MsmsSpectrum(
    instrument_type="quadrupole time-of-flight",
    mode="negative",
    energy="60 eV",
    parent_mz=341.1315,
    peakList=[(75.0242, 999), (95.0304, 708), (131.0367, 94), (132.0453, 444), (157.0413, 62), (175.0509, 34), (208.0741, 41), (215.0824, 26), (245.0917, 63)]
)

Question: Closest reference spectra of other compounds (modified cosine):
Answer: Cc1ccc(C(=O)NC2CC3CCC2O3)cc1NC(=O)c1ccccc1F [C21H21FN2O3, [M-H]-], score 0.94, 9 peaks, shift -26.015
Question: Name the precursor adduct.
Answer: [M-H]-
Question: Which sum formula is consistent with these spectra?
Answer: C19H19FN2O3
Question: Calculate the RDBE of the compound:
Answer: 11
Question: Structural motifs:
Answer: amide; benzene ring; aryl fluoride
Question: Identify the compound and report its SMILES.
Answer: Cc1ccc(C(=O)NC2CCOC2)cc1NC(=O)c1ccccc1F
